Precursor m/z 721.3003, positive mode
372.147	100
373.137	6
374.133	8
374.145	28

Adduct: [2M+Na]+
Neutral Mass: 349.1557
Formula: C18H24ClN3O2
Instrument: Bruker timsTOF Pro 2
Collision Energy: 60 eV
Ccs: 270.4
